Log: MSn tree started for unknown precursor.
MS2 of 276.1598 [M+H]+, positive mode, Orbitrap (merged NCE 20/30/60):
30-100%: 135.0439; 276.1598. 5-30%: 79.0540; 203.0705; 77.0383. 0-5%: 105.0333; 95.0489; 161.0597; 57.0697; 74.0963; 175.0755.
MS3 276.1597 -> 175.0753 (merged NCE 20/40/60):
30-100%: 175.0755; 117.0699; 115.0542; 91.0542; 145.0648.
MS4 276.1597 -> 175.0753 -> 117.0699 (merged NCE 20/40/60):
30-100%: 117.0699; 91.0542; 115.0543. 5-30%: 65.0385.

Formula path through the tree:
C16H22NO3+ -(C5H11NO)-> C11H11O2+ -(C2H2O2)-> C9H9+
Question: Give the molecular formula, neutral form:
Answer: C16H21NO3
Question: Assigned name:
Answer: (4E)-N-Isobutyl-5-(1,3-benzodioxol-5-yl)-4-pentenamide
Question: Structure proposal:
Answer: CC(C)CNC(=O)CCC=Cc1ccc2c(c1)OCO2
